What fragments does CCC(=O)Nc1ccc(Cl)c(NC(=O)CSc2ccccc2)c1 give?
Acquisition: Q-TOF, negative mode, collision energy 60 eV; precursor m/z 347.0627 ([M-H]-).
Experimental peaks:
big peaks, 30-100%: m/z 167.0016,109.0120
mid-size peaks, 5-30%: m/z 223.0278,141.0223
small peaks, 0-5%: m/z 181.0170,173.0355
